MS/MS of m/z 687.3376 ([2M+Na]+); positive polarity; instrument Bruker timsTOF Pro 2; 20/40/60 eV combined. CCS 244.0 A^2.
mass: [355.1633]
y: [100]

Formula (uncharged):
C18H24N2O4
Formula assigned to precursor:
C36H48N4NaO8+
Main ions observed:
355.1633 C18H24N2NaO4+
